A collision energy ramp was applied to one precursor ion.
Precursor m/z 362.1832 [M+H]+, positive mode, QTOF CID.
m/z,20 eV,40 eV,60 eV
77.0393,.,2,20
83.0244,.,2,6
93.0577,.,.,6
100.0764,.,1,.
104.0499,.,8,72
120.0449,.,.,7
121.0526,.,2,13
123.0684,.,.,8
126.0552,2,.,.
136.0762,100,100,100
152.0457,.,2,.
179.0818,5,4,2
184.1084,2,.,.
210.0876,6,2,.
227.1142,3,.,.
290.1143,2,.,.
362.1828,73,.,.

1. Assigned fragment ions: 136.0762 C8H10NO+; 121.0526 C5H5N4+; 104.0499 C7H6N+; 77.0393 C6H5+
2. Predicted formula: C17H23N5O4
3. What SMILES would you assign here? COc1cc(CCNC(=O)N2CC(C)OC(c3nc(C)no3)C2)ccn1
